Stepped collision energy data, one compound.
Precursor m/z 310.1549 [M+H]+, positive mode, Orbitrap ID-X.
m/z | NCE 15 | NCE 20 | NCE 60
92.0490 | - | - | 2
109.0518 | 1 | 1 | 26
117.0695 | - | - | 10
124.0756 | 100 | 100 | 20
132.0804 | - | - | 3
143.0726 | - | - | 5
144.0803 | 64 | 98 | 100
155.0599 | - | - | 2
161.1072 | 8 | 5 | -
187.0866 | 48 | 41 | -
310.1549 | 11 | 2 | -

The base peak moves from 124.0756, C7H10NO+, at the lowest energy to 144.0803, C10H10N+, at the highest.
- Formula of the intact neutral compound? C18H19N3O2
- Compound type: Benzenoids > Benzene and substituted derivatives
- Record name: 1-[2-(1H-indol-3-yl)ethyl]-3-(2-methoxyphenyl)urea
- In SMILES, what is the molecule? c1ccc(NC(=O)NCCc2c[nH]c3ccccc23)c(OC)c1
